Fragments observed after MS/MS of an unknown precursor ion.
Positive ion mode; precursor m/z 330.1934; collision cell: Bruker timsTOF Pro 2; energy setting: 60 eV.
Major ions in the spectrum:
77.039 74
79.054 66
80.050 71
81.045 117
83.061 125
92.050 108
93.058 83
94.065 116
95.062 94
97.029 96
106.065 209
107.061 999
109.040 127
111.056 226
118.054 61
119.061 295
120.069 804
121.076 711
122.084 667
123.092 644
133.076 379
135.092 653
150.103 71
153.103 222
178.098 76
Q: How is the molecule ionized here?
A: [M+H]+
Q: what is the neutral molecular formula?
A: C17H23N5O2
Q: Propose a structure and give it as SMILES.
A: CN(C)c1cc(CNC(=O)C2CCOC2c2nccn2C)ccn1
